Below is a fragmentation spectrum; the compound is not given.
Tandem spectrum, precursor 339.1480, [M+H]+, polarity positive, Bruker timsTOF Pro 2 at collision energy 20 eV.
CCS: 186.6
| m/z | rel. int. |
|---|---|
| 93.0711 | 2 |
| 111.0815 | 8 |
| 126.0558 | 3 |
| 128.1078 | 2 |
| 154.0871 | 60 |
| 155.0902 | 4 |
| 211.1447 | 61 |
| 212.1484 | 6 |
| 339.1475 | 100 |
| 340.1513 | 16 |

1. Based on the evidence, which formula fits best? C17H23ClN2O3
2. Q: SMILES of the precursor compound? CC(CNC(=O)N1CCC2(CCOC2)C1)Oc1ccc(Cl)cc1
